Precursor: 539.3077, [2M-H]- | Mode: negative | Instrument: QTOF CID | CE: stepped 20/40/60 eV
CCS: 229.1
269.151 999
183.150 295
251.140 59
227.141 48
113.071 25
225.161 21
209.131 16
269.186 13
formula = C13H22N2O4
fragments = 269.151 C13H21N2O4-, 251.140 C13H19N2O3-, 227.141 C11H19N2O3-, 183.150 C10H19N2O-
groups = carboxylic acid, amide, pyrrolidine
name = 4-[(1-acetylpyrrolidin-2-yl)formamido]-4-methylpentanoic acid
smiles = CC(=O)N1CCCC1C(=O)NC(C)(C)CCC(=O)O
